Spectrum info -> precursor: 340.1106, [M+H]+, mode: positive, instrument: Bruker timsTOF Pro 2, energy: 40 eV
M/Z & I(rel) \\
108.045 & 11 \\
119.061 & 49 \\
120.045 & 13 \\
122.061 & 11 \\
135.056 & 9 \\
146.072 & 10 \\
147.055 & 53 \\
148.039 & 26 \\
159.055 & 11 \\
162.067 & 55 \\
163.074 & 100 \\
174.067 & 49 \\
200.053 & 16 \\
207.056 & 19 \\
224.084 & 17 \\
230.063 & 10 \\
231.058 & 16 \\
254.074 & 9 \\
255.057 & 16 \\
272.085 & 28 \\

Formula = C15H15F2N3O4
Groups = amide, alcohol, benzene ring
Smiles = O=C(Nc1ccc(OCc2noc(C3CC3)n2)cc1)C(F)(F)CO
